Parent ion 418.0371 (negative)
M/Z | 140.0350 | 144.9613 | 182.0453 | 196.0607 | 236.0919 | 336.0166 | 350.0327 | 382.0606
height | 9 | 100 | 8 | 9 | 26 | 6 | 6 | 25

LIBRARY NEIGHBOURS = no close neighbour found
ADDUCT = [M+Cl]-
FORMULA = C18H19Cl2NO4
PRECURSOR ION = C18H19Cl3NO4-
FRAGMENTS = 382.0606 C18H18Cl2NO4-, 350.0327 C17H14Cl2NO3-, 236.0919 C12H14NO4-, 196.0607 C9H10NO4-, 144.9613 C6H3Cl2-
RDBE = 9
CLASS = Hydropyridines
GROUPS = ester; methoxy; benzene ring; aryl chloride
SMILES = CCOC(=O)C1=C(C)NC(C)=C(C(=O)OC)C1c1cccc(Cl)c1Cl
NAME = felodipine
INSTRUMENT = Orbitrap ID-X
COLLISION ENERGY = NCE 20%
